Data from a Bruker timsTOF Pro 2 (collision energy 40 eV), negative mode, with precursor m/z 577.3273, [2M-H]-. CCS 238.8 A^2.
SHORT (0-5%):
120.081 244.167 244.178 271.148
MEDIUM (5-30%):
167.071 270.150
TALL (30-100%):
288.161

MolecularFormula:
C17H23NO3
Formula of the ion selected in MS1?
C34H45N2O6-
Note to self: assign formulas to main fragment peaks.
288.161 C17H22NO3-, 270.150 C17H20NO2-, 167.071 C9H11O3-, 120.081 C8H10N-
Inferred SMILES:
c1c(CC)cccc1NC(=O)CC1(C(=O)O)CCCCC1
